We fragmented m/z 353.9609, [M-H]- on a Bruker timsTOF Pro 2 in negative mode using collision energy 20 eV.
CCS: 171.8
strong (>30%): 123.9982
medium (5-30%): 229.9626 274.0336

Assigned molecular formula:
C14H11BrFNO2S
Identify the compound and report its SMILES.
C(N)(=O)C(Sc1ccc(O)cc1)c1ccc(Br)cc1F
Annotated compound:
2-(4-bromo-2-fluorophenyl)-2-[(4-hydroxyphenyl)sulfanyl]acetamide
